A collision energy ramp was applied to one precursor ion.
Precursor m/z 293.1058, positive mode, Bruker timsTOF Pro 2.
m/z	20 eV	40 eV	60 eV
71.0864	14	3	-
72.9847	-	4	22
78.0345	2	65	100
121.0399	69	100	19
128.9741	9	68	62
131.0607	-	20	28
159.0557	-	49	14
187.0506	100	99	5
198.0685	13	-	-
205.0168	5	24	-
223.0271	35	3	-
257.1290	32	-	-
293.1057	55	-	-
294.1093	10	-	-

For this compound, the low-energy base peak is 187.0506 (C10H7N2O2+) and the high-energy base peak is 78.0345 (C5H4N+).
{"adduct": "[M+H]+", "fragments": "257.1290 C15H17N2O2+; 223.0271 C10H8ClN2O2+; 205.0168 C10H6ClN2O+; 198.0685 C10H13ClNO+; 187.0506 C10H7N2O2+; 159.0557 C9H7N2O+; 128.9741 C5H2ClO2+; 121.0399 C6H5N2O+", "formula": "C15H17ClN2O2", "smiles": "CC(C)(C)CN(C(=O)c1ccc(Cl)o1)c1ccccn1"}
